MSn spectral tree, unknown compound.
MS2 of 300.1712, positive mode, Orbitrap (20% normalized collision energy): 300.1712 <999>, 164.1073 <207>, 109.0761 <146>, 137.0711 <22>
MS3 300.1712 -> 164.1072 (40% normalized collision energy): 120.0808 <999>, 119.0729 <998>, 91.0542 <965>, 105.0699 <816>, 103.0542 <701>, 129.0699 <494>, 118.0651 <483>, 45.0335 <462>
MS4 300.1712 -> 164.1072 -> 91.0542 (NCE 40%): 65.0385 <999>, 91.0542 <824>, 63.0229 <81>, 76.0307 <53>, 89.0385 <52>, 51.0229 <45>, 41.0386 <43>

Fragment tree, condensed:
C17H22N3O2+ -(C7H8N2O)-> C10H14NO+ -(C3H7NO)-> C7H7+
ADDUCT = [M+H]+
FORMULA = C17H21N3O2
SMILES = Cc1n[nH]c(C)c1CC(=O)N1CCOC(c2ccccc2)C1
